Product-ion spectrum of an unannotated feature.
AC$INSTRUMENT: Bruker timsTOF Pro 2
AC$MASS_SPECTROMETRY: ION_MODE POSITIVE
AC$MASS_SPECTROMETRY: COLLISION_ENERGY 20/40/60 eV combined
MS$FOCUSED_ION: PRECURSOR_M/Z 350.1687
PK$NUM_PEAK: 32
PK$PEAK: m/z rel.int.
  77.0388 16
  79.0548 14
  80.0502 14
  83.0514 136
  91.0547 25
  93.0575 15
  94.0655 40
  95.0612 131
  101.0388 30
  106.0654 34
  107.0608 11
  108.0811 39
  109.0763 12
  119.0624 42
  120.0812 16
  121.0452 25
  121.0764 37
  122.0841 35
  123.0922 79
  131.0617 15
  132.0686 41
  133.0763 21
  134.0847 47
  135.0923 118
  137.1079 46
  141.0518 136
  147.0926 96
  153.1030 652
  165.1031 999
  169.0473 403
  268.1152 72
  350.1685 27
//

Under [M+H]+, neutral M equals 350.1687 - 1.0073 = 349.1614 Da.
Formula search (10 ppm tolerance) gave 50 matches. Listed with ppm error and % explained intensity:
C15H22F3N3O3 +0.3 ppm, 95%
C13H19N9O3 +1.0 ppm, 95%
C11H21F2N9S +1.6 ppm, 96%
C18H21F2N3O2 +3.6 ppm, 96%
C17H23N3O5 -6.7 ppm, 94%
Fragments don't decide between C18H21F2N3O2 and C11H21F2N9S here. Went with C18H21F2N3O2 (+3.6 ppm, RDBE 9).
Identify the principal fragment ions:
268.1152 C14H16F2NO2+, loss of C4H6N2
169.0473 C9H7F2O+, loss of C9H15N3O
141.0518 C8H7F2+, loss of C10H15N3O2
137.1079 C8H13N2+, loss of C10H9F2NO2
132.0686 C8H8N2+, loss of C10H14F2NO2
123.0922 C7H11N2+, loss of C11H11F2NO2
121.0764 C7H9N2+, loss of C11H13F2NO2
108.0811 C7H10N+, loss of C11H12F2N2O2
94.0655 C6H8N+, loss of C12H14F2N2O2
Confirmed: c1cc(C(=O)NCC2CCOC2c2cnn(C)c2)ccc1C(C)(F)F (C18H21F2N3O2).
Mirror-image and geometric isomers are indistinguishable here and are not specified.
